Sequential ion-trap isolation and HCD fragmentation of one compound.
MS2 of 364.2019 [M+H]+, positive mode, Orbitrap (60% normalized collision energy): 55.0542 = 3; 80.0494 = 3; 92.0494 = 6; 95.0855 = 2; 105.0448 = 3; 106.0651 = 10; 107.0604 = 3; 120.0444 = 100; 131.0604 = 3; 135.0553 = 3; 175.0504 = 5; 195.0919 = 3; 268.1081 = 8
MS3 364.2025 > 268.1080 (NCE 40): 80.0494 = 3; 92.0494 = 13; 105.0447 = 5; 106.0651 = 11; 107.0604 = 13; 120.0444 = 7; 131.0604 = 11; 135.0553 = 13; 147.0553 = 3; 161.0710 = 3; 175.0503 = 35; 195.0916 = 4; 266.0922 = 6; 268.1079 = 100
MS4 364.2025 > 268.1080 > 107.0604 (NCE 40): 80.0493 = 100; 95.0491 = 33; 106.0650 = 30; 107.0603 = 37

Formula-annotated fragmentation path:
C22H26N3O2+ -(C7H12)-> C15H14N3O2+ -(C9H7NO2)-> C6H7N2+
formula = C22H25N3O2
name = 4-(CYCLOHEXYLMETHYL)-1-PHENYL-3-(PYRIDIN-3-YL)PIPERAZINE-2,5-DIONE
smiles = O=C1C(c2cccnc2)N(CC2CCCCC2)C(=O)CN1c1ccccc1
